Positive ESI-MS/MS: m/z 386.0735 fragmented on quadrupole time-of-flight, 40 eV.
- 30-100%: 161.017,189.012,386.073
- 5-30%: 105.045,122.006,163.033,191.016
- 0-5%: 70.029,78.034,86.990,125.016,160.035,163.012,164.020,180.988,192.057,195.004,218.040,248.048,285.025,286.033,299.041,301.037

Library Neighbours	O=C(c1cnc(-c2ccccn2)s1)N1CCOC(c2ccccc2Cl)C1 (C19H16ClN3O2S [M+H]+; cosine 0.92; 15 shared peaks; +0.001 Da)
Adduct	[M+H]+
Formula	C19H16ClN3O2S
Precursor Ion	C19H17ClN3O2S+
Fragments	189.012 C9H5N2OS+, 163.033 C8H7N2S+, 161.017 C8H5N2S+
Smiles	O=C(c1cnc(-c2ccccn2)s1)N1CCOC(c2cccc(Cl)c2)C1
Name	2-(3-chlorophenyl)-4-[2-(pyridin-2-yl)-1,3-thiazole-5-carbonyl]morpholine
